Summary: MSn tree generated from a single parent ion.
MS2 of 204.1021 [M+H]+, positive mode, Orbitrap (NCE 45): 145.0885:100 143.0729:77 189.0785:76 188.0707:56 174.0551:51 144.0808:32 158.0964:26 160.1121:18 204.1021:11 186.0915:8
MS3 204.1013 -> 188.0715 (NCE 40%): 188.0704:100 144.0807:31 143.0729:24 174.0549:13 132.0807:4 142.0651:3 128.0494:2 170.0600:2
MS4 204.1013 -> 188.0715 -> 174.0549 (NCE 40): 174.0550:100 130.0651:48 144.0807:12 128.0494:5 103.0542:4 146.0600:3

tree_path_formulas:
C12H14NO2+ -(CH4)-> C11H10NO2+ -(CH2)-> C10H8NO2+
Formula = C12H13NO2
Smiles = CC1=Nc2cccc(C(=O)O)c2C1(C)C
Name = 2,3,3-trimethyl-3H-indole-4-carboxylic acid
